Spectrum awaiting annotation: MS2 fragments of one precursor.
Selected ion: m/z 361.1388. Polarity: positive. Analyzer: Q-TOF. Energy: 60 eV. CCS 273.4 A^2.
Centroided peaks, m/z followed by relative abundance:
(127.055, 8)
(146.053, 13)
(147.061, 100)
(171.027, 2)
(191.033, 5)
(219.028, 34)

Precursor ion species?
[M+H]+
Theoretical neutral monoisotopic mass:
360.1308
Precursor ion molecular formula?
C19H22FN2O2S+
Which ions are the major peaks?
219.028 C12H8FOS+; 191.033 C11H8FS+
What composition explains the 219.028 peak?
C12H8FOS+
Precursor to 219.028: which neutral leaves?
C7H14N2O
What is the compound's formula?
C19H21FN2O2S
Ring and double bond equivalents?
10
List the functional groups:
amide, benzene ring, piperidine, thiophene, aryl fluoride
Structural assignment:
Cc1cc(C(=O)N2CCC(CC(N)=O)CC2)sc1-c1ccc(F)cc1
